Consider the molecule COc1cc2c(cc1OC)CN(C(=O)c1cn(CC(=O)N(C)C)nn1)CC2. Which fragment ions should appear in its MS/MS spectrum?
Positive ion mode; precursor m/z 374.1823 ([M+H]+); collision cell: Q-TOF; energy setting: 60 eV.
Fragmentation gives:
72.0447 46
82.0290 73
86.0603 74
131.0497 45
131.0745 48
146.0612 32
146.0727 46
147.0684 44
148.0763 74
160.0760 31
165.0921 54
170.0607 33
176.0716 100
177.0795 39
192.1024 31
229.0973 41
CCS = 195.5
